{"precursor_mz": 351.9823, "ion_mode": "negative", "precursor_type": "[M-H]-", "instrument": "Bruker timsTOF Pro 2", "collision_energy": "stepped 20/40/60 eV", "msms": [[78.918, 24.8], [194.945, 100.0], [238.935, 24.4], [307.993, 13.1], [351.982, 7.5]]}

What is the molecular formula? C14H12BrNO5. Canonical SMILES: O=C(O)C1COCCN1C(=O)c1cc2cc(Br)ccc2o1.
